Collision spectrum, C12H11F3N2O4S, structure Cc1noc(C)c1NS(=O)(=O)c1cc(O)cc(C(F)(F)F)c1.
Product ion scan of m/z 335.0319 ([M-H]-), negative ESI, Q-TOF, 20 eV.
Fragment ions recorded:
160.0142  10 / 161.0220  10 / 175.0357  2 / 177.0167  2 / 223.9726  4 / 224.9842  100 / 230.0408  3 / 335.0333  26
CCS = 168.8
